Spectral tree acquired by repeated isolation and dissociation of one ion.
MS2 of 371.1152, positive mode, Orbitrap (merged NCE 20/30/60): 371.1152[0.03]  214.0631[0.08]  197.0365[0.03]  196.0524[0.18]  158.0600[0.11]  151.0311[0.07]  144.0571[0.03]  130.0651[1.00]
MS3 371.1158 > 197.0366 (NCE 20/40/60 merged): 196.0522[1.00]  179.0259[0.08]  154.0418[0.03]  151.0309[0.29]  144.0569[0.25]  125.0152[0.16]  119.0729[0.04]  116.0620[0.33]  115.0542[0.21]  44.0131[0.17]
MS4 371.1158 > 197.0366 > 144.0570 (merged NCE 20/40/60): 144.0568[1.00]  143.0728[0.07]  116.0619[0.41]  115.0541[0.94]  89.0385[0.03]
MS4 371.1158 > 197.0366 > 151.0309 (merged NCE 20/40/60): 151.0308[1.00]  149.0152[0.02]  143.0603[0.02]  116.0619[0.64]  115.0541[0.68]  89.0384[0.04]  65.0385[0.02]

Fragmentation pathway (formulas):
C20H20ClN2O3+ -(C10H10N2O)-> C10H10ClO2+ -(ClH2O)-> C10H8O+
C20H20ClN2O3+ -(C10H10N2O)-> C10H10ClO2+ -(CH2O2)-> C9H8Cl+
1. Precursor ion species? [M+H]+
2. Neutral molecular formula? C20H19ClN2O3
3. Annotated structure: O=C(O)CC(CNC(=O)Cc1c[nH]c2ccccc12)c1ccc(Cl)cc1
